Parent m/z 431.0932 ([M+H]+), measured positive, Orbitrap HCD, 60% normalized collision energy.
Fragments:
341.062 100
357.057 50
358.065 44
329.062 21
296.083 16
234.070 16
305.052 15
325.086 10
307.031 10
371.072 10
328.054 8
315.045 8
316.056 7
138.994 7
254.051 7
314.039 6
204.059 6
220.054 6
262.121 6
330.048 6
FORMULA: C20H19ClN4O3S
SMILES: COC(=O)CC1N=C(c2ccc(Cl)cc2)c2c(sc(CO)c2C)-n2c(C)nnc21
